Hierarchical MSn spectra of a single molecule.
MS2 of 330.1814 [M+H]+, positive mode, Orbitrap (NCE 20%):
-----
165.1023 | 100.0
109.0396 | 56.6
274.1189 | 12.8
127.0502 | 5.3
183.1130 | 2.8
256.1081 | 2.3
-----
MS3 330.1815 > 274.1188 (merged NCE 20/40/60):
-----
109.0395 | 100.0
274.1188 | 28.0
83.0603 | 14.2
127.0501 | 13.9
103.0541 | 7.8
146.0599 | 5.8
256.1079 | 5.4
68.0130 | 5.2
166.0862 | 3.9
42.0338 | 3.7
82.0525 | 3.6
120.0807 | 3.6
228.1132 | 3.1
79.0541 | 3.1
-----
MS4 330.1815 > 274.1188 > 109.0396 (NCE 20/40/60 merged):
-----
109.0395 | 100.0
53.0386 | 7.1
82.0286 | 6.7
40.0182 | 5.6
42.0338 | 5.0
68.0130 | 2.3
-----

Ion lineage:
C18H24N3O3+ -(C4H8)-> C14H16N3O3+ -(C9H11NO2)-> C5H5N2O+
From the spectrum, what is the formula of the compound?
C18H23N3O3
Top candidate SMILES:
Cc1c(C(=O)NCC(C(=O)O)c2ccccc2)cnn1C(C)(C)C
